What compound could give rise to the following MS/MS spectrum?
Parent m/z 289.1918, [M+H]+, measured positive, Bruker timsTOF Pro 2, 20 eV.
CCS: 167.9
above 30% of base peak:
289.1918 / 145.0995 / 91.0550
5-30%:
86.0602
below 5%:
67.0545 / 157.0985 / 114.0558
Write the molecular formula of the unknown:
C17H24N2O2
Translate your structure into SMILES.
CNC(=O)C1CN(CC2(c3ccccc3)CCC2)CCO1
